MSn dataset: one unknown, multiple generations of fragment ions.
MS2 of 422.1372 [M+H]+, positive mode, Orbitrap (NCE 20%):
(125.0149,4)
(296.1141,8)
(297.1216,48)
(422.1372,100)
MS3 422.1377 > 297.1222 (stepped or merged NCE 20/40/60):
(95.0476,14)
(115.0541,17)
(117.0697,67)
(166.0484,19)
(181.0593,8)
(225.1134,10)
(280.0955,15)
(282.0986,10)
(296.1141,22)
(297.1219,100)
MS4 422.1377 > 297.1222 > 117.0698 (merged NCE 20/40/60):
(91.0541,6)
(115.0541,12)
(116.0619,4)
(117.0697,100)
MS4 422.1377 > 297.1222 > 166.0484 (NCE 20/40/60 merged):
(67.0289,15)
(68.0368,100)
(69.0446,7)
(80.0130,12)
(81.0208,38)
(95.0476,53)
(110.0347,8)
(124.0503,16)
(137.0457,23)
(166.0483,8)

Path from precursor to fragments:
C22H21ClN5O2+ -(C7H6Cl)-> C15H15N5O2+ -(C6H6N5O2)-> C9H9+
C22H21ClN5O2+ -(C7H6Cl)-> C15H15N5O2+ -(C9H9N)-> C6H6N4O2+
{"formula": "C22H20ClN5O2", "smiles": "Cn1c(=O)[nH]c(=O)c2c1nc(N1CCc3ccccc3C1)n2Cc1ccccc1Cl"}
